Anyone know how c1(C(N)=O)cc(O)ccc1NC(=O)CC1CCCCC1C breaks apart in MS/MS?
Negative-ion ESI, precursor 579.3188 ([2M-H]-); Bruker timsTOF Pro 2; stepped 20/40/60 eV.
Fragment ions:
strong (>30%): 289.1549
weak (<5%): 133.0421 151.0551 246.1516
CCS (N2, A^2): 237.5
